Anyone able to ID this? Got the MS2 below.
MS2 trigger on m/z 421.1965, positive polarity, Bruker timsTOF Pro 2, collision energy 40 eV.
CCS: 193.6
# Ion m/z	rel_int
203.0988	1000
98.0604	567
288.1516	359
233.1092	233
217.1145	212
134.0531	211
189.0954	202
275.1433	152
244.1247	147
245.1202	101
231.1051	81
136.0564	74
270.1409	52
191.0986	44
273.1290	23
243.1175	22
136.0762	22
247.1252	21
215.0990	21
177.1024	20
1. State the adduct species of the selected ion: [M+H]+
2. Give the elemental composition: C20H23F3N6O
3. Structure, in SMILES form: n1(-c2ccccc2F)nc(C)c(C2COCCN2Cc2ncnn2CC(F)F)c1C
